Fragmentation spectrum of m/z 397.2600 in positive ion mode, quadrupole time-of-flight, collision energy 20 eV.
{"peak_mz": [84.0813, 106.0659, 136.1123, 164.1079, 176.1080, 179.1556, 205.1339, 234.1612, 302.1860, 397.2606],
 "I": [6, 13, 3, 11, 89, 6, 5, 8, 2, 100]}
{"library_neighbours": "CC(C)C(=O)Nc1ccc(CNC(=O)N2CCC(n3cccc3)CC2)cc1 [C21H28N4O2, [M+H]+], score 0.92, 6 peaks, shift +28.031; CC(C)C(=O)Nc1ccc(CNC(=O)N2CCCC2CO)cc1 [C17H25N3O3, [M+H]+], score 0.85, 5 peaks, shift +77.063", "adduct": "[M+H]+", "formula": "C23H32N4O2", "fragments": "234.1612 C13H20N3O+, 179.1556 C11H19N2+, 176.1080 C11H14NO+, 164.1079 C10H14NO+, 106.0659 C7H8N+", "groups": "amide, urea, benzene ring, piperidine", "smiles": "c1cc(CNC(=O)N2CCC(n3c(C)ccc3C)CC2)ccc1NC(=O)C(C)C", "name": "4-(2,5-dimethyl-1H-pyrrol-1-yl)-N-{[4-(2-methylpropanamido)phenyl]methyl}piperidine-1-carboxamide"}
